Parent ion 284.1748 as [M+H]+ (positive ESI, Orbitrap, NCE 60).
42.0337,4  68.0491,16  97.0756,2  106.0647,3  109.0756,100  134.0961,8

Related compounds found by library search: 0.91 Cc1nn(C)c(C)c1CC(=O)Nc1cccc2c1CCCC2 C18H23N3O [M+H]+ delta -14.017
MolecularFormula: C17H21N3O
Major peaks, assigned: 134.0961 C9H12N+; 109.0756 C6H9N2+; 68.0491 C4H6N+
What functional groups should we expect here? amide, benzene ring, pyrazole
SMILES: Cc1n[nH]c(C)c1CCC(=O)N1CC(C)c2ccccc21
